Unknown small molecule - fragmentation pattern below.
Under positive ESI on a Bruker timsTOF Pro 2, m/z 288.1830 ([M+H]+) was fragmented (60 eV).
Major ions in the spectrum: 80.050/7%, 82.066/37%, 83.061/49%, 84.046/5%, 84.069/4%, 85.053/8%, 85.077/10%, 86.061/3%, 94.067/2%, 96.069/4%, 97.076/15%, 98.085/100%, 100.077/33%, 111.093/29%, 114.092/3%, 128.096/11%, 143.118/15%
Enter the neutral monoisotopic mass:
287.1746
PRECURSOR_FORMULA:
C15H22N5O+
Which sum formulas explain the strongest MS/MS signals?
111.093 C6H11N2+, 100.077 C5H10NO+, 98.085 C5H10N2+, 83.061 C4H7N2+, 82.066 C5H8N+
Which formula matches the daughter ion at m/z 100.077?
C5H10NO+
How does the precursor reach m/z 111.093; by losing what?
C9H11N3O
Formula:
C15H21N5O
What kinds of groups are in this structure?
methoxy; secondary amine; tertiary amine; benzene ring; piperazine
Compound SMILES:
c1cccc(-n2ncnc2CN2CCNCC2COC)c1
What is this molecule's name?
2-(methoxymethyl)-1-[(1-phenyl-1H-1,2,4-triazol-5-yl)methyl]piperazine
